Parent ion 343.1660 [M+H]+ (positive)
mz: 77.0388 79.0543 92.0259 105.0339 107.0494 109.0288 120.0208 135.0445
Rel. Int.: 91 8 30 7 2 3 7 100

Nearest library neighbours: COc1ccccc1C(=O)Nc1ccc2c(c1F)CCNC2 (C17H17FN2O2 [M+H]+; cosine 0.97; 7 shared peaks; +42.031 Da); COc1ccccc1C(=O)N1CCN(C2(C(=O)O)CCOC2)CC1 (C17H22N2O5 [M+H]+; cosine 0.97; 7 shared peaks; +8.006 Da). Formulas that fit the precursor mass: C19H22N2O4 (+2.2 ppm), C9H24Cl2N10 (+7.2 ppm), C16H32ClFS2 (-9.0 ppm), C17H21F3N2O2 (+9.4 ppm); 56 CHNOPSFCl formulas within 10 ppm. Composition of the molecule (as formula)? C19H22N2O4. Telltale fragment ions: 135.0445 = methylenedioxybenzyl or methoxybenzoyl; 105.0339 = benzoyl; 77.0388 = phenyl. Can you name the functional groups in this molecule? amide; methoxy; benzene ring; furan. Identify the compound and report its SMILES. COc1ccccc1C(=O)N1CCCN(C(=O)c2occc2C)CC1. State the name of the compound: 1-(2-methoxybenzoyl)-4-(3-methylfuran-2-carbonyl)-1,4-diazepane. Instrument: Bruker timsTOF Pro 2. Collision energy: 60 eV. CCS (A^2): 173.8.
